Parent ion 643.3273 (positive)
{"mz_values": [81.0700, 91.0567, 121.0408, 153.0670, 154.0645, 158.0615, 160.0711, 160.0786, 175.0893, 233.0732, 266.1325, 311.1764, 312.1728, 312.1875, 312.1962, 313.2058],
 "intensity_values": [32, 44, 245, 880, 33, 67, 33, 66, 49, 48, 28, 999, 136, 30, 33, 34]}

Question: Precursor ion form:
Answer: [2M+Na]+
Question: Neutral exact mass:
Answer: 310.1681
Question: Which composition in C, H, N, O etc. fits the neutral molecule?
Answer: C19H22N2O2
Question: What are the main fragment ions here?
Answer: 233.0732 C15H9N2O+; 175.0893 C10H11N2O+; 160.0786 C10H10NO+; 158.0615 C10H8NO+; 121.0408 C6H5N2O+; 91.0567 C7H7+; 81.0700 C6H9+
Question: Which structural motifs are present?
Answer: amide, benzene ring, pyridine
Question: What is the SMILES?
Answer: Cn1c(C(=O)NC(c2ccccc2)C2CCCC2)cccc1=O
Question: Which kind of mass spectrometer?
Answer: Bruker timsTOF Pro 2
Question: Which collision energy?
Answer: 60 eV
Question: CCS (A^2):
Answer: 261.5
